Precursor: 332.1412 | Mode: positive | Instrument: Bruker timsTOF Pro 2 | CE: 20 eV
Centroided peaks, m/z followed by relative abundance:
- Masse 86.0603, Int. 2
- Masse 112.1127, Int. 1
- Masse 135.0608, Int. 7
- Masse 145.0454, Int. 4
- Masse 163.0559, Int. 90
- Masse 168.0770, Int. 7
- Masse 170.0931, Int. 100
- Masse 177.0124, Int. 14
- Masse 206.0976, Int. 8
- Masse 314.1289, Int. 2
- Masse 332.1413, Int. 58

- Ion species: [M+H]+
- Which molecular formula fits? C17H18FN3O3
- Can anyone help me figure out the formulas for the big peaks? 206.0976 C12H13FNO+, 168.0770 C7H10N3O2+, 163.0559 C10H8FO+, 145.0454 C10H6F+, 135.0608 C9H8F+
- Ring/double-bond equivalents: 10
- What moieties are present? amide; benzene ring; morpholine; aryl fluoride
- Proposed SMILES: Cc1nnc(C2CN(C(=O)C3CC3c3ccc(F)cc3)CCO2)o1
